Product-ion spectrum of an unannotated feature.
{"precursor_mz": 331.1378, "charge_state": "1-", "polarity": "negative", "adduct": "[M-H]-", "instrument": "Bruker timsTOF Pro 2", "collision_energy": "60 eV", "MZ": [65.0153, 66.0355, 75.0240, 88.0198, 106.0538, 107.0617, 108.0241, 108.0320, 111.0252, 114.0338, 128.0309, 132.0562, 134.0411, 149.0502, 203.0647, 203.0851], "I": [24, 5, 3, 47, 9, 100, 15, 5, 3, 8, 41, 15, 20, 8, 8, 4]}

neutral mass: 332.1449
precursor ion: C17H17F2N4O-
formula: C17H18F2N4O
groups: amide; aniline nitrogen; benzene ring; pyrrolidine; pyrazole; aryl fluoride
smiles: O=C(NC1CCN(c2ccc(F)cc2F)C1)c1cc(C2CC2)[nH]n1
name: 5-cyclopropyl-N-[1-(2,4-difluorophenyl)pyrrolidin-3-yl]-1H-pyrazole-3-carboxamide
